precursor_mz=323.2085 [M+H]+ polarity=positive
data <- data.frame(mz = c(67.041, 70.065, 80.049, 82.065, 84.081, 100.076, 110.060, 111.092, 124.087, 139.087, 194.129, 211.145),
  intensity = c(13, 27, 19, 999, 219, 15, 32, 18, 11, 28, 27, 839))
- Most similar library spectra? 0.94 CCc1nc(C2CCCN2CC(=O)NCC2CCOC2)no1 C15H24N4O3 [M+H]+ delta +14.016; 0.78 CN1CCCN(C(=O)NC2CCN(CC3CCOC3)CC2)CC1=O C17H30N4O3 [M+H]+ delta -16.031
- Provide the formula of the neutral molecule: C16H26N4O3
- Composition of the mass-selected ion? C16H27N4O3+
- Peak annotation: 211.145 C11H19N2O2+, 110.060 C6H8NO+, 84.081 C5H10N+, 82.065 C5H8N+
- Compound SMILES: C(NC(=O)CN1CCCC1c1noc(C(C)C)n1)C1CCOC1
- Which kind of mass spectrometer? Bruker timsTOF Pro 2
- Which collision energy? 40 eV
- CCS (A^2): 181.2
